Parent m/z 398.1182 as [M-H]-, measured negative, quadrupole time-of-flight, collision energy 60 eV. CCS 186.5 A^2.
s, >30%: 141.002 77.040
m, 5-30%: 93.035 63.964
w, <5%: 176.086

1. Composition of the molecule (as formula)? C20H21N3O4S
2. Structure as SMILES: O=C(c1ccc(CS(=O)(=O)c2ccccc2)o1)N1CCCCC1c1ncc[nH]1
